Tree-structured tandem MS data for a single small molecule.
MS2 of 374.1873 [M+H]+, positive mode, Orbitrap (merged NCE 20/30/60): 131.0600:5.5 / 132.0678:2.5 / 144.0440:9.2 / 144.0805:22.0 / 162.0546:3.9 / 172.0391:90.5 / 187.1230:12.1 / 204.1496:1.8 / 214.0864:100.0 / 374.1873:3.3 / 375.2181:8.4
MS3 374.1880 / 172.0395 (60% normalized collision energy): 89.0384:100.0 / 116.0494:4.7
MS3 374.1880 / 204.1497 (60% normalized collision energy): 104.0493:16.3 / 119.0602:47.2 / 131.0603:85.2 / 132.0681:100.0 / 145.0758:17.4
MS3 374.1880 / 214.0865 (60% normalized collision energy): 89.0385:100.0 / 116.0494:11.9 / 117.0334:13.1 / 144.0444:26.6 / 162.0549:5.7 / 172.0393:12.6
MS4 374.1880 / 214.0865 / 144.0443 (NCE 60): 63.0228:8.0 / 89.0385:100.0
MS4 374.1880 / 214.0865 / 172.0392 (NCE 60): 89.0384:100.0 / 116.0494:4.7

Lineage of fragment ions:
C23H24N3O2+, minus C13H18N2 gives C10H6NO2+
C23H24N3O2+, minus C10H12N2 gives C13H12NO2+, minus C4H6O gives C9H6NO+
C23H24N3O2+, minus C10H12N2 gives C13H12NO2+, minus C3H6 gives C10H6NO2+
Deduce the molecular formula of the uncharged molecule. C23H23N3O2. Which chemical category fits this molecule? Isoquinolones and derivatives. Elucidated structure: CC(C)n1cc(C(=O)NCCc2c[nH]c3ccccc23)c2ccccc2c1=O.
